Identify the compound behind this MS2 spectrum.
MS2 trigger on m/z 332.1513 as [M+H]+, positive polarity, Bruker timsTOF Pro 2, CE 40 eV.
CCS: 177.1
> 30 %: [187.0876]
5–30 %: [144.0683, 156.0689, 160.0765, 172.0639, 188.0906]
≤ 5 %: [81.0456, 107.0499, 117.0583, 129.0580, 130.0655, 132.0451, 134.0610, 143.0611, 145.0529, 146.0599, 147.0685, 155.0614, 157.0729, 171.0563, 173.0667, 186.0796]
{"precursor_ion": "C19H18N5O+", "formula": "C19H17N5O", "groups": "methoxy, benzene ring, pyrazole", "smiles": "C(Nc1cnc2ccccc2n1)c1ccn(-c2ccc(OC)cc2)n1"}
